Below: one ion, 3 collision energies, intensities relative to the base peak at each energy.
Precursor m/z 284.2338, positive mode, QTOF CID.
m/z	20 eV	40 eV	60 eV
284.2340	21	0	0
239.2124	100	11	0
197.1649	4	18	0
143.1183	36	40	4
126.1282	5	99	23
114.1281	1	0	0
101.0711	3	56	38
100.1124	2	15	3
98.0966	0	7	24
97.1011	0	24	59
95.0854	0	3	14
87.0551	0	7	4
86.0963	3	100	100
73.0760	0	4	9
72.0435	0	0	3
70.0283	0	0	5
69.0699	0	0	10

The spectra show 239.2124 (C14H27N2O+) as the strongest signal at low energy, with 86.0963 (C5H12N+) taking its place at high energy.
Adduct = [M+H]+
Formula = C15H29N3O2
Smiles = CCCCN(CC(N)=O)CC(=O)NC1CCC(C)CC1
